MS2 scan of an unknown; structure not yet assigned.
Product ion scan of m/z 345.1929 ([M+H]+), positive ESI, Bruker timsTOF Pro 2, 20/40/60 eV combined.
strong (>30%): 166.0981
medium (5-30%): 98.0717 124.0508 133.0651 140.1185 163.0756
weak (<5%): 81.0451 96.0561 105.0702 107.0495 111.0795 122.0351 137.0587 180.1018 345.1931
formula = C18H24N4O3
smiles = CCCc1cc(NC(=O)NC2c3ccccc3OCC2CO)n(C)n1
